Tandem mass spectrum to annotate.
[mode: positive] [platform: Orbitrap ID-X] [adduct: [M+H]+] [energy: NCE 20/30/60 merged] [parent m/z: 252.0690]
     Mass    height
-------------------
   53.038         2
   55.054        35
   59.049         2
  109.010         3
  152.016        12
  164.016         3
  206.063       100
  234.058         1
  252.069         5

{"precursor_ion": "C12H14NO3S+", "fragments": "206.063 C11H12NOS+; 152.016 C7H6NOS+; 55.054 C4H7+", "neutral_losses": "CH2O2 (formic acid (or H2O + CO)) to 206.063", "formula": "C12H13NO3S", "groups": "carboxylic acid, benzene ring", "smiles": "CC(C)C(C(=O)O)n1sc2ccccc2c1=O"}
